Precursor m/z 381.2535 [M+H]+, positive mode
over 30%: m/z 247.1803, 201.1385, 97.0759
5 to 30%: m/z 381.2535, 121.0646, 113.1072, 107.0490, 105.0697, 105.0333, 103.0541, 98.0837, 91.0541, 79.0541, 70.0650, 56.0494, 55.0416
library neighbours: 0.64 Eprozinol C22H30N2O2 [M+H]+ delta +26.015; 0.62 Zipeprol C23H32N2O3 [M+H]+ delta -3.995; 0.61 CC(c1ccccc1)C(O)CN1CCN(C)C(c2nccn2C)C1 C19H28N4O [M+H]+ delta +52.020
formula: C24H32N2O2
diagnostic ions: 105.0333 = benzoyl, 91.0541 = benzyl/tropylium
groups: ketone; tertiary amine; benzene ring; piperazine
smiles: CCOC(CN1CCN(CC(C)C(=O)c2ccccc2)CC1)c1ccccc1
name: Eprazinone
instrument: Orbitrap ID-X, MSn scans merged into one pseudo-MS2
collision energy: NCE 20/30/40/60 merged
